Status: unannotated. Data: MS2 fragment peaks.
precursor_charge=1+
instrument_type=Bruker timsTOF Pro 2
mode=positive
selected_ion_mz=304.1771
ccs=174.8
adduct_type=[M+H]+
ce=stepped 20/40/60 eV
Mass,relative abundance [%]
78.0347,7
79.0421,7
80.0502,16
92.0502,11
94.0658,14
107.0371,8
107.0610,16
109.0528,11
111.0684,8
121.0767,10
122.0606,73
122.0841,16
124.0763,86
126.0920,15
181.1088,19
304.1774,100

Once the [M+H]+ adduct is accounted for, M = 304.1771 - 1.0073 = 303.1698 Da.
10 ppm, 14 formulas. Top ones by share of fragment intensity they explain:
C15H21N5O2 +1.0 ppm, 100%
C12H22FN5O3 -2.8 ppm, 100%
C13H26N3O3P -4.5 ppm, 100%
C15H26FNO2S +9.9 ppm, 87%
Parsimony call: C15H21N5O2 (+1.0 ppm, RDBE 8) beats C12H22FN5O3, which covers the fragments equally but needs more heteroatom kinds.
Going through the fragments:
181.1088 C8H13N4O+, loss of C7H9NO
124.0763 C7H10NO+, loss of C8H12N4O
122.0841 C7H10N2+, loss of C8H12N3O2
122.0606 C7H8NO+, loss of C8H14N4O
107.0610 C6H7N2+, loss of C9H15N3O2
94.0658 C6H8N+, loss of C9H14N4O2
80.0502 C5H6N+, loss of C10H16N4O2
Q: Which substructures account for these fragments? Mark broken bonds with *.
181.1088 *N1CC(OC)C(c2cn(C)nn2)C1
124.0763 *Cc1cncc(OC)c1
122.0606 *Cc1cncc(OC)c1
94.0658 *Cc1cncc(*)c1
The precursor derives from 3-methoxy-5-{[(3S,4S)-3-methoxy-4-(1-methyl-1H-1,2,3-triazol-4-yl)pyrrolidin-1-yl]methyl}pyridine (C15H21N5O2), SMILES COc1cncc(CN2CC(OC)C(c3cn(C)nn3)C2)c1.
